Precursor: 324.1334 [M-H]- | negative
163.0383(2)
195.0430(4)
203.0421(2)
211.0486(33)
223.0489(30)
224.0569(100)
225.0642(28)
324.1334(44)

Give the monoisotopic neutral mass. 325.1402
Formula: C16H18F3N3O
Product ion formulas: 224.0569 C11H7F3N2-, 223.0489 C11H6F3N2-, 211.0486 C10H6F3N2-
Count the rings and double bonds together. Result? 8
Which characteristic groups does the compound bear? alcohol, secondary amine, benzene ring, pyrazole, trifluoromethyl
SMILES: c1(-c2ccc(C(F)(F)F)cc2)n[nH]cc1CNC1CCC(O)C1
Instrument: Bruker timsTOF Pro 2
Energy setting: 40 eV
Collision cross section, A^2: 188.2
